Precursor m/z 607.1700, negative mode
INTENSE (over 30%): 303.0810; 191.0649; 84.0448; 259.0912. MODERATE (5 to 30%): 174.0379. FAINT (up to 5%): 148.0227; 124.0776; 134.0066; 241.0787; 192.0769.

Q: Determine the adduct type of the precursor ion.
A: [2M-H]-
Q: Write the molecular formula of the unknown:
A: C15H16N2O3S
Q: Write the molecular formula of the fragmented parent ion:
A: C30H31N4O6S2-
Q: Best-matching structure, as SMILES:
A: O=C(O)C1CC1C(=O)NCCCc1nc2ccccc2s1
Q: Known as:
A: 2-{[3-(1,3-benzothiazol-2-yl)propyl]carbamoyl}cyclopropane-1-carboxylic acid
Q: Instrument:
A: Bruker timsTOF Pro 2
Q: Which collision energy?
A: 60 eV
Q: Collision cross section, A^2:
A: 232.1
